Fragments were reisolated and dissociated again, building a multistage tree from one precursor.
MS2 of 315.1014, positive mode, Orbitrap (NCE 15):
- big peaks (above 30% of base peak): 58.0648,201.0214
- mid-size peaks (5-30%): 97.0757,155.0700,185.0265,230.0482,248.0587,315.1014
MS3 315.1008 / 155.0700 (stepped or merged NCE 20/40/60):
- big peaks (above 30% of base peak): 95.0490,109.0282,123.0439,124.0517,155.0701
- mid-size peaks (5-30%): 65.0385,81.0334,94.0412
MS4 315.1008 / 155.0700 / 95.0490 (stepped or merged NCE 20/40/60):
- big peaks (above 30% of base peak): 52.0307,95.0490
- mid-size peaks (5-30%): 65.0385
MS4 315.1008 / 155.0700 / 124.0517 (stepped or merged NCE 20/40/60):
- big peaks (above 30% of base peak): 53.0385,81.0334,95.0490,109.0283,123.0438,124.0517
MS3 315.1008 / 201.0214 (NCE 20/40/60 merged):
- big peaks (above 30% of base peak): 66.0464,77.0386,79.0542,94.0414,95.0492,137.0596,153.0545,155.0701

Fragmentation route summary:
C13H19N2O5S+, minus C5H10N2O gives C8H9O4S+
ADDUCT	[M+H]+
FORMULA	C13H18N2O5S
SMILES	COc1ccc(S(=O)(=O)NCC(=O)NC2CC2)cc1OC
